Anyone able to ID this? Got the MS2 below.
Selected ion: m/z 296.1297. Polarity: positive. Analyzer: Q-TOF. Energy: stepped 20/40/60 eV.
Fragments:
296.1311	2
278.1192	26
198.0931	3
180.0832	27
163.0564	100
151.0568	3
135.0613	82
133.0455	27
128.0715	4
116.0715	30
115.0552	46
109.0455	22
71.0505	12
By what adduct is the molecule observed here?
[M+H]+
Identify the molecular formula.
C15H18FNO4
Report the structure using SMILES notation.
O=C(O)C(CNC(=O)C1CCCO1)Cc1cccc(F)c1
